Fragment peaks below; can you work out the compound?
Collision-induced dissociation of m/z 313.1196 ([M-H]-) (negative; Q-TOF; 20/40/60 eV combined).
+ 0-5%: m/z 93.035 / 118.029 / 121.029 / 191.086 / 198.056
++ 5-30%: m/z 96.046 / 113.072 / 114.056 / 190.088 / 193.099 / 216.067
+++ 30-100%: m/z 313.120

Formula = C17H18N2O4
Groups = amide; phenol; benzene ring; pyrrolidine; furan
Smiles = O=C(NCc1ccoc1)C1CCCN1C(=O)c1ccccc1O
